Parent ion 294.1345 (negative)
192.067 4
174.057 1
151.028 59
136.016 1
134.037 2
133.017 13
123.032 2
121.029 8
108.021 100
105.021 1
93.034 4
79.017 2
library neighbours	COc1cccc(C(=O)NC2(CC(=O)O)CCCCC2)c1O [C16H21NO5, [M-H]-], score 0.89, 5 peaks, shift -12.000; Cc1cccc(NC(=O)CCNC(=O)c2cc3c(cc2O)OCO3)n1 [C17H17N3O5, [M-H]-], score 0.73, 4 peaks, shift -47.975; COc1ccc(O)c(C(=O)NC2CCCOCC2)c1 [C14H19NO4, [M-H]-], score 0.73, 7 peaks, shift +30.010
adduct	[M-H]-
formula	C15H21NO5
precursor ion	C15H20NO5-
fragments	151.028 C7H5NO3-, 133.017 C7H3NO2-, 108.021 C6H4O2-
name	propan-2-yl 3-[(2-hydroxy-5-methoxyphenyl)formamido]-2-methylpropanoate
smiles	COc1ccc(O)c(C(=O)NCC(C)C(=O)OC(C)C)c1
instrument	Bruker timsTOF Pro 2
collision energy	60 eV
ccs	172.4
